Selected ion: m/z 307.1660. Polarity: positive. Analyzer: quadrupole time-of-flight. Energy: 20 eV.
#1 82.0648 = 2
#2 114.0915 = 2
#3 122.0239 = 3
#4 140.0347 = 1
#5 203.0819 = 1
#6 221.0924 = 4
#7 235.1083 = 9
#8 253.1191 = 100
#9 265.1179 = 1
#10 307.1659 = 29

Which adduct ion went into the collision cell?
[M+H]+
Formula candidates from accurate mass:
C16H22N2O4 (+2.5 ppm), C19H21F3 (-2.7 ppm), C11H23ClN6O2 (+5.3 ppm), C9H19FN8O3 (+7.5 ppm), C11H20F2N6O2 (-9.3 ppm); 24 CHNOPSFCl formulas within 10 ppm
Neutral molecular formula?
C16H22N2O4
Give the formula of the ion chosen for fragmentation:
C16H23N2O4+
Annotated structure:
n1ccc(C(=O)N2CC(OC)CC2CO)cc1OC1CCC1
